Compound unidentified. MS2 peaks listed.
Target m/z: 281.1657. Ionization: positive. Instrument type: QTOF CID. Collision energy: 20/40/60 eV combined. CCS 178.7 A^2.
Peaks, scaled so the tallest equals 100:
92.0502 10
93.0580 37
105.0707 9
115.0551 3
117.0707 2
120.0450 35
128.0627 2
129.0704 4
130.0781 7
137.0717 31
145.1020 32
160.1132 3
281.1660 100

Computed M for [M+H]+: 281.1657 - 1.0073 = 280.1584
The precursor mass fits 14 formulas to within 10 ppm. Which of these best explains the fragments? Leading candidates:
C15H21FN2O2 -1.0 ppm, 100%
C10H22ClFN6 +2.0 ppm, 82%
C18H20N2O +3.1 ppm, 100%
C15H24N2OS -9.0 ppm, 100%
Equal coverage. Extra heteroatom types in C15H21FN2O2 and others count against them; C18H20N2O stands (+3.1 ppm, RDBE 10).
Proposed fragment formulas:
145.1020 C11H13+, loss of C7H8N2O
137.0717 C7H9N2O+, loss of C11H12
130.0781 C10H10+, loss of C8H11N2O
120.0450 C7H6NO+, loss of C11H15N
105.0707 C8H9+, loss of C10H12N2O
93.0580 C6H7N+, loss of C12H14NO
92.0502 C6H6N+, loss of C12H15NO
The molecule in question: N-(7-methyl-1,2,3,4-tetrahydronaphthalen-1-yl)-2-(pyridin-3-yl)acetamide (C18H20N2O), SMILES c1cc2c(cc1C)C(NC(=O)Cc1cccnc1)CCC2.
